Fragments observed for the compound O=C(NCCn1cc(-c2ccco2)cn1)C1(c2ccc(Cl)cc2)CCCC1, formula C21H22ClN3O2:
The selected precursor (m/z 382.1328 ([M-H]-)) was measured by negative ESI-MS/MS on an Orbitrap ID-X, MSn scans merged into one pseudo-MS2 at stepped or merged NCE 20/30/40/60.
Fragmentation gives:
mass:51.0239 | rel:20 | ion:C4H3-; mass:77.0397 | rel:107 | ion:C6H5-; mass:78.0349 | rel:26 | ion:C5H4N-; mass:90.0350 | rel:39 | ion:C6H4N-; mass:95.0504 | rel:92 | ion:C6H7O-; mass:104.0381 | rel:66 | ion:C6H4N2-; mass:105.0459 | rel:24 | ion:C6H5N2-; mass:132.0331 | rel:61; mass:133.0407 | rel:1000 | ion:C7H5N2O-; mass:175.0318 | rel:40 | ion:C11H8Cl-; mass:177.0467 | rel:417; mass:179.0623 | rel:66; mass:382.1317 | rel:192 | ion:C21H21ClN3O2-
